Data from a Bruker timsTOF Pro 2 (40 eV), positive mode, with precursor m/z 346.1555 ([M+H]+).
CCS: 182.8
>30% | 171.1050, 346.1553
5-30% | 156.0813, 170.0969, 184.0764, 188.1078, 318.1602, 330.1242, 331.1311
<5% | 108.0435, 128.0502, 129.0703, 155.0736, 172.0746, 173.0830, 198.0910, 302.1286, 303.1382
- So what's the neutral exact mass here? 345.1477
- What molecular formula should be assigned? C21H19N3O2
- What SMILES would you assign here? CC(C)c1cc(C(=O)Nc2ccc3oc(C)nc3c2)c2ccccc2n1
